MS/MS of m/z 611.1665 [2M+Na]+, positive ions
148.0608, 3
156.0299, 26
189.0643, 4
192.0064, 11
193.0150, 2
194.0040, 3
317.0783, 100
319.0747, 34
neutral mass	294.0884
formula	C13H15ClN4O2
precursor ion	C26H30Cl2N8NaO4+
smiles	Cc1nn(C)c(C)c1OCC(=O)Nc1ncccc1Cl
instrument	Bruker timsTOF Pro 2
collision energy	20/40/60 eV combined
ccs	257.5
